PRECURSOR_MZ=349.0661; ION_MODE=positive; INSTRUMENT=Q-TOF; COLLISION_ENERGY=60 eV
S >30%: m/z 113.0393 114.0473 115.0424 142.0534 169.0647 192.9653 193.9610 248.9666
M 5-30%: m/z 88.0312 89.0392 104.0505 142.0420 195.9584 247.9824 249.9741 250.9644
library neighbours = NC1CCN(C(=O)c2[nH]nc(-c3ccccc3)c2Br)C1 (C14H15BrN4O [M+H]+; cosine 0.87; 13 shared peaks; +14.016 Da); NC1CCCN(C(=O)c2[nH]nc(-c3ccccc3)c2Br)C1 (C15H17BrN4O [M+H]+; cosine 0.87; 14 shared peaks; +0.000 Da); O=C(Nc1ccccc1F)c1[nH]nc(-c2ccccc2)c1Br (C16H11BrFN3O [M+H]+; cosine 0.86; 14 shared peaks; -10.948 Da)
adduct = [M+H]+
formula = C15H17BrN4O
fragments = 249.9741 C10H7BrN2O+; 248.9666 C10H6BrN2O+; 247.9824 C10H7BrN3+; 142.0534 C9H6N2+
smiles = CC1CN(C(=O)c2[nH]nc(-c3ccccc3)c2Br)CCN1
